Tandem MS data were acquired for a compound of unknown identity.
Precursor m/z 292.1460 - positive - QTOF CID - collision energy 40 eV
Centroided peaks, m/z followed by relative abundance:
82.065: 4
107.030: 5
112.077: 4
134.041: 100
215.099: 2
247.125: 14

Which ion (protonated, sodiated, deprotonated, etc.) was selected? [M+H]+
Calculate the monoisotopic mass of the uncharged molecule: 291.1383
Formula, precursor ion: C15H19FN3O2+
Main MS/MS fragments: 247.125 C14H16FN2O+; 134.041 C8H5FN+; 112.077 C6H10NO+; 107.030 C7H4F+; 82.065 C5H8N+
m/z 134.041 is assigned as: C8H5FN+
Which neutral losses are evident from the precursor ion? CH3NO (formamide (or NH3 + CO)) to 247.125
Anyone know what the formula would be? C15H18FN3O2
Double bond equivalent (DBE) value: 8
Structural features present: amide, alcohol, tertiary amine, nitrile, benzene ring, piperidine, aryl fluoride
Propose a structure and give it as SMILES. N#Cc1cc(CN2CCC(C(O)C(N)=O)CC2)ccc1F
